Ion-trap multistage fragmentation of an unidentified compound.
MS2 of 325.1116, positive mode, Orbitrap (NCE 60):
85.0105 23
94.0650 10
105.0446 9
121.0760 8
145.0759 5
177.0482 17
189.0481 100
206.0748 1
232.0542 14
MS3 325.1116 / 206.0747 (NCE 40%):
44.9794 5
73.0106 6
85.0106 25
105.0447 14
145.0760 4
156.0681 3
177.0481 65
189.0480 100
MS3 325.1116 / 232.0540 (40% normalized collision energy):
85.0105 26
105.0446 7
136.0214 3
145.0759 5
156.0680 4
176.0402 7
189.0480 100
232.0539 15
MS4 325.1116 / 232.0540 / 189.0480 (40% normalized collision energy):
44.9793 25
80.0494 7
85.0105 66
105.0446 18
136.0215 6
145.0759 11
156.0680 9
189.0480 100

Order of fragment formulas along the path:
C17H17N4OS+, minus C7H5NO gives C10H12N3S+
C17H17N4OS+, minus C6H7N gives C11H10N3OS+, minus CHNO gives C10H9N2S+
- In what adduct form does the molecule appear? [M+H]+
- Which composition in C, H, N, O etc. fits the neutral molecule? C17H16N4OS
- Assigned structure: O=C(NCCc1csc(-c2ccccn2)n1)Nc1ccccc1
- Compound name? N-phenyl-N'-{2-[2-(2-pyridinyl)-1,3-thiazol-4-yl]ethyl}urea
